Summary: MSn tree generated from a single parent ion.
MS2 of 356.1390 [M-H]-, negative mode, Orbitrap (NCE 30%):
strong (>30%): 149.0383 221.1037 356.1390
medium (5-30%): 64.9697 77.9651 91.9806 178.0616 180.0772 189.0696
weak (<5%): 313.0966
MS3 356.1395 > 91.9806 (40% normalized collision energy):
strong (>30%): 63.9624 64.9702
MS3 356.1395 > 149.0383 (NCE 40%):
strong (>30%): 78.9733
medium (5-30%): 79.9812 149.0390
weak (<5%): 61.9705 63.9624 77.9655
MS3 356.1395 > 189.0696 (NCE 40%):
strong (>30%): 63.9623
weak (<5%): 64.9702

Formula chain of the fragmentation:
C14H22N5O4S- -(C13H20N4O2)-> CH2NO2S-
C14H22N5O4S- -(C10H13N3O2)-> C4H9N2O2S-
C14H22N5O4S- -(C7H9N3O2)-> C7H13N2O2S-
Give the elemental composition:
C14H23N5O4S
Annotated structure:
Cn1c(N2CCC(NS(=O)(=O)N3CCCC3)C2)cc(=O)n(C)c1=O
